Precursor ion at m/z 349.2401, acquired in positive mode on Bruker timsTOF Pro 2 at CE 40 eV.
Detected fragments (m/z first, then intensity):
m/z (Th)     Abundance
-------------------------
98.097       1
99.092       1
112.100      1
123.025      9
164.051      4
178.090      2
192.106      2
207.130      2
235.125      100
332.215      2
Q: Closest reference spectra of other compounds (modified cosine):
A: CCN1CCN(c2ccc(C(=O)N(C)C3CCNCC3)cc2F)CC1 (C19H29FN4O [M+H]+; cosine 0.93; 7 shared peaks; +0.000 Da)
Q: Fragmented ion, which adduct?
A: [M+H]+
Q: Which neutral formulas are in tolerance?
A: C19H29FN4O (+0.8 ppm), C21H33ClN2 (-1.2 ppm), C14H29F5N4 (+4.6 ppm), C19H32N4S (-5.6 ppm), C20H38Cl2 (-6.4 ppm); 19 CHNOPSFCl formulas within 10 ppm
Q: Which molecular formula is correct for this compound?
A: C19H29FN4O
Q: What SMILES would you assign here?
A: c1(C(=O)N2CCCCC2CN)ccc(N2CCN(CC)CC2)c(F)c1
